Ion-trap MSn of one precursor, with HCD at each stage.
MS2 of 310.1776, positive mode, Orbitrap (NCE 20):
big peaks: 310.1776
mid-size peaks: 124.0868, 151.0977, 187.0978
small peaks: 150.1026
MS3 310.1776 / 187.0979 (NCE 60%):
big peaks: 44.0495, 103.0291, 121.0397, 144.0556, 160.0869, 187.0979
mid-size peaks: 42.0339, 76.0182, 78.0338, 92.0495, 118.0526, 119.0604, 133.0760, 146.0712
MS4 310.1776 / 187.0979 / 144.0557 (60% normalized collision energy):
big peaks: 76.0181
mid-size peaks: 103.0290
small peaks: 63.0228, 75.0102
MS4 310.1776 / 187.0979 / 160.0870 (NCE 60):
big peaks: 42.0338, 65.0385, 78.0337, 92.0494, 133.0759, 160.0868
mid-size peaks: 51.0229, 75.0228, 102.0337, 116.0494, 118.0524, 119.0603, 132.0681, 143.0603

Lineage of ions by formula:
C16H20N7+, minus C6H9N3 gives C10H11N4+, minus C2H5N gives C8H6N3+
C16H20N7+, minus C6H9N3 gives C10H11N4+, minus CHN gives C9H10N3+
adduct	[M+H]+
formula	C16H19N7
smiles	Cc1nc(N2CCN(c3nccn3C)CC2)c2ccncc2n1
